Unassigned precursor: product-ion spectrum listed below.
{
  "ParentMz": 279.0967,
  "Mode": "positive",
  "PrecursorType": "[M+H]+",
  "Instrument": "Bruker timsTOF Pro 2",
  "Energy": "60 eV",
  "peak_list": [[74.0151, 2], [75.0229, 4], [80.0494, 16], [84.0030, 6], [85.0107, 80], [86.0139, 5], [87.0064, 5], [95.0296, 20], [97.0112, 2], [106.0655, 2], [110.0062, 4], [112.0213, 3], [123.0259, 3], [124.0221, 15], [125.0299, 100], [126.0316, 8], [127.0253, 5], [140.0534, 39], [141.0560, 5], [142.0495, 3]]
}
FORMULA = C14H15FN2OS
SMILES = CCc1nc(C(C)NC(=O)c2cccc(F)c2)cs1
